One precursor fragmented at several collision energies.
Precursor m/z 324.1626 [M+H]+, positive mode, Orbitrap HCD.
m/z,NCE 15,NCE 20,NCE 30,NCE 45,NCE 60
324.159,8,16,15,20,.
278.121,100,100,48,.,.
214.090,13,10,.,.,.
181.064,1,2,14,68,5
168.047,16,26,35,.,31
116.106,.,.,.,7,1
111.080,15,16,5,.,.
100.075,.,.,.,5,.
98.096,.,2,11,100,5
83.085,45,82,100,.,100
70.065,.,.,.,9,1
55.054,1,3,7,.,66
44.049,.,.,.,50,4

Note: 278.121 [C15H20NO2S+] is the top peak at low CE, replaced by 83.085 [C6H11+] once the energy is high.
fragments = 278.121 C15H20NO2S+; 214.090 C10H16NO2S+; 168.047 C8H10NOS+; 111.080 C7H11O+; 98.096 C6H12N+; 83.085 C6H11+; 55.054 C4H7+; 44.049 C2H6N+
formula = C17H25NO3S
smiles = CCOC(=O)c1cc(C(C)C)sc1NC(=O)C1CCCCC1
